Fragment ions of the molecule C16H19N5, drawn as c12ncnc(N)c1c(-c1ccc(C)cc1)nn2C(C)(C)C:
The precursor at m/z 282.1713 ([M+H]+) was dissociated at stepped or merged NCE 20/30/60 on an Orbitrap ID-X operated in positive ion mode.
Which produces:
dominant, > 30 %: 226.109 / 282.172
intermediate, 5–30 %: 209.082 / 199.098 / 154.065
minor, ≤ 5 %: 182.072 / 184.087 / 157.076 / 155.060
